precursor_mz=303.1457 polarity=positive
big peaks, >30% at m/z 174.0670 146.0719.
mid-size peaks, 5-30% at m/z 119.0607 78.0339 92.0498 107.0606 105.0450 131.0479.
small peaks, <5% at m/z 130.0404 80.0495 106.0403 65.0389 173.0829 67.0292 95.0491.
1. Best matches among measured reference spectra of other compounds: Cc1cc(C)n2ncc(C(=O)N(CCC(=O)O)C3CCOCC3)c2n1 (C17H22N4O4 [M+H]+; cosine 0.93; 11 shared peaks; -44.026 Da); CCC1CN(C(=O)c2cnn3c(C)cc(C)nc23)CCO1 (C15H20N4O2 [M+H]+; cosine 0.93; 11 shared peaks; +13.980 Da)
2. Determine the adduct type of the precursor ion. [M+H]+
3. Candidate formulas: C15H18N4O3 (+1.8 ppm), C12H19FN4O4 (-2.0 ppm), C11H23FO8 (+2.4 ppm), C10H19ClN8O (+4.6 ppm), C10H24FN2O5P (-7.5 ppm); 33 CHNOPSFCl formulas within 10 ppm
4. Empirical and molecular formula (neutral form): C15H18N4O3
5. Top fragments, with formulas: 174.0670 C9H8N3O+, 146.0719 C8H8N3+, 130.0404 C7H4N3+, 92.0498 C6H6N+, 78.0339 C5H4N+
6. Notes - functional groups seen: carboxylic acid; amide; pyrazole; pyrimidine
7. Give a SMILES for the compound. Cc1cc(C)n2ncc(C(=O)NC3CCCC3C(=O)O)c2n1
8. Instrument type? Bruker timsTOF Pro 2
9. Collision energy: 60 eV
10. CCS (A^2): 166.8
